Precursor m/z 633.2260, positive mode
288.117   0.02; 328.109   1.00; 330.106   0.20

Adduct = [2M+Na]+
Formula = C17H20ClNO2
Smiles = O=C(C1CC1c1cccc(Cl)c1)N1CCC2CCC(O)C21
Instrument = Bruker timsTOF Pro 2
Collision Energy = 60 eV
Ccs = 241.2
